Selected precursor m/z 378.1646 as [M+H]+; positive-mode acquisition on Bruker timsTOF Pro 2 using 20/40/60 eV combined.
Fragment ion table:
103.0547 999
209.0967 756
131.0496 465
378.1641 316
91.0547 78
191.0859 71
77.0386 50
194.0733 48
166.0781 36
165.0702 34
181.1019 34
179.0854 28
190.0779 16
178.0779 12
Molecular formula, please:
C22H23N3OS
Groups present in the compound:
amide; aniline nitrogen; benzene ring; piperazine; thiazole
Resolved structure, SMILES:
O=C(c1ccccc1CCc1ccccc1)N1CCN(c2nccs2)CC1
